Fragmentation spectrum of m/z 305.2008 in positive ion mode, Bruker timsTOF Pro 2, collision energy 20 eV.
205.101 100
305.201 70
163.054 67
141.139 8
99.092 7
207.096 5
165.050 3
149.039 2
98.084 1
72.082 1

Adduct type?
[M+H]+
Possible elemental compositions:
C13H28N4O2S (+0.7 ppm), C8H23F3N8O (-3.8 ppm), C20H29Cl (-7.4 ppm), C13H25FN4O3 (+8.1 ppm), C9H24N10S (+9.6 ppm); 12 CHNOPSFCl formulas within 10 ppm
MolecularFormula:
C13H28N4O2S
SMILES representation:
CC(C)CN1CCN(S(=O)(=O)N2CCN(C)CC2)CC1
Q: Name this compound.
1-[(4-methylpiperazin-1-yl)sulfonyl]-4-(2-methylpropyl)piperazine
